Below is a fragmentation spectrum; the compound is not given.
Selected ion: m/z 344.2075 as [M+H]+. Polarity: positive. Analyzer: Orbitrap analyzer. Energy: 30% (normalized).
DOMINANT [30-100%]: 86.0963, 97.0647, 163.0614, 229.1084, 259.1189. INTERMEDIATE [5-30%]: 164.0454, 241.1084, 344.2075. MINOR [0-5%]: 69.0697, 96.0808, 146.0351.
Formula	C18H25N5O2
Smiles	O=C(NCC1(N2CCCCC2)CCOCC1)c1ccc2[nH]cnc2n1
